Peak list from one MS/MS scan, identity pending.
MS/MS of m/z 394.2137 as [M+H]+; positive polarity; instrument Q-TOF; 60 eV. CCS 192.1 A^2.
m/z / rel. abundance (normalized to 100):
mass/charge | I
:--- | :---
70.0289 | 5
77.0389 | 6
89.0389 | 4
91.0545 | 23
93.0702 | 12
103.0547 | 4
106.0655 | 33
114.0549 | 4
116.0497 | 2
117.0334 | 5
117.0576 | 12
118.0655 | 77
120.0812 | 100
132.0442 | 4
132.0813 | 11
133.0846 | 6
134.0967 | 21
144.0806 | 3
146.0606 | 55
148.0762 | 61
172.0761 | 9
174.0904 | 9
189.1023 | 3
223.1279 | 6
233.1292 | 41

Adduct [M+H]+ -> M = 394.2137 - 1.0073 = 393.2064 Da
60 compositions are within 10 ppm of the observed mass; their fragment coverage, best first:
C17H28N7O2P +5.6 ppm, 95%
C18H28ClN7O +5.2 ppm, 94%
C20H28FN3O4 +0.1 ppm, 93%
C23H27N3O3 +3.0 ppm, 92%
Parsimony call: C23H27N3O3 (+3.0 ppm, RDBE 12) beats C17H28N7O2P, which covers the fragments equally but needs more heteroatom kinds.
My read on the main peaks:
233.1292 C13H17N2O2+, loss of C10H11NO
148.0762 C9H10NO+, loss of C14H18N2O2
146.0606 C9H8NO+, loss of C14H20N2O2
134.0967 C9H12N+, loss of C14H16N2O3
120.0812 C8H10N+, loss of C15H18N2O3
118.0655 C8H8N+, loss of C15H20N2O3
117.0576 C8H7N+, loss of C15H21N2O3
106.0655 C7H8N+, loss of C16H20N2O3
91.0545 C7H7+, loss of C16H21N3O3; benzyl/tropylium
Annotation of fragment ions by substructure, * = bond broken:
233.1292 *CNc1cc(C(=O)N2CCOCC2)ccc1C
134.0967 *N1CCCc2ccccc21
120.0812 *CNc1cc(*)ccc1C
118.0655 *CNc1cc(*)ccc1C
The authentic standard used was 2-{[2-methyl-5-(morpholine-4-carbonyl)phenyl]amino}-1-(1,2,3,4-tetrahydroquinolin-1-yl)ethan-1-one, C23H27N3O3, SMILES c12ccccc1N(C(=O)CNc1cc(C(=O)N3CCOCC3)ccc1C)CCC2.
